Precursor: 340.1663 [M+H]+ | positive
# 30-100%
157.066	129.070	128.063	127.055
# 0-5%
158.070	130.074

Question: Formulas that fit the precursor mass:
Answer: C12H27ClN5O2P (-0.2 ppm), C19H21N3O3 (+2.2 ppm), C10H26N7O2PS (-4.7 ppm), C16H22F5NO (-9.2 ppm), C9H25N9OS2 (-9.8 ppm); 44 CHNOPSFCl formulas within 10 ppm
Question: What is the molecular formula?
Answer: C19H21N3O3
Question: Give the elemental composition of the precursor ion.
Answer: C19H22N3O3+
Question: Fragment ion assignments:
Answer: 157.066 C11H9O+; 129.070 C10H9+; 128.063 C10H8+; 127.055 C10H7+
Question: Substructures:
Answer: amide, benzene ring, morpholine
Question: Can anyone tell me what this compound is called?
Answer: (2R,6R)-4-(7,8-dihydronaphthalene-2-carbonyl)-2-methyl-6-(5-methyl-1,3,4-oxadiazol-2-yl)morpholine
Question: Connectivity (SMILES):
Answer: Cc1nnc(C2CN(C(=O)c3ccc4c(c3)CCC=C4)CC(C)O2)o1
Question: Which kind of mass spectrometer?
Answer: Bruker timsTOF Pro 2
Question: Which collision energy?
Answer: 60 eV
Question: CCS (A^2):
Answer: 182.1
